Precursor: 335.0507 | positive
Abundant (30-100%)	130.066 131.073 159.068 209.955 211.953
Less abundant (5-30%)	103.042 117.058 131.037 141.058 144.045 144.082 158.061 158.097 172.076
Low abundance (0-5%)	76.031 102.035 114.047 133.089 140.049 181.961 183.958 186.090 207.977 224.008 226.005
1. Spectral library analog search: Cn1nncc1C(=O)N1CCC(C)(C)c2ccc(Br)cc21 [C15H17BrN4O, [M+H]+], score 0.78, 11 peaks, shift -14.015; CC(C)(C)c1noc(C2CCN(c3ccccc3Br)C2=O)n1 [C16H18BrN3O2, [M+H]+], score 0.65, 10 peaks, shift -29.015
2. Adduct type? [M+H]+
3. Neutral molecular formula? C14H15BrN4O
4. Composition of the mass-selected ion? C14H16BrN4O+
5. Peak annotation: 209.955 C8H5BrNO+; 159.068 C8H7N4+; 141.058 C10H7N+; 131.073 C9H9N+; 130.066 C9H8N+
6. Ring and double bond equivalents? 9
7. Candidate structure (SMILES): O=C(CCn1cncn1)N1CCCc2cc(Br)ccc21
8. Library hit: 1-(6-bromo-1,2,3,4-tetrahydroquinolin-1-yl)-3-(1H-1,2,4-triazol-1-yl)propan-1-one
9. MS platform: Bruker timsTOF Pro 2
10. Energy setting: 60 eV
11. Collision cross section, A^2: 175.5
